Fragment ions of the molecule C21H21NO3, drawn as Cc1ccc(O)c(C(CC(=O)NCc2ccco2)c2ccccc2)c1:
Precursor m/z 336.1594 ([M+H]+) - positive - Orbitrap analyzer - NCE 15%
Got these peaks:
81.0334 (100); 96.0443 (5); 98.0599 (5); 105.0698 (17); 106.0650 (2); 121.0648 (7); 136.0757 (7); 157.0647 (2); 161.0597 (2); 185.0961 (8); 186.0913 (20); 197.0960 (5); 228.1020 (8); 239.1068 (24); 251.1068 (2); 268.1334 (8); 336.1592 (23)
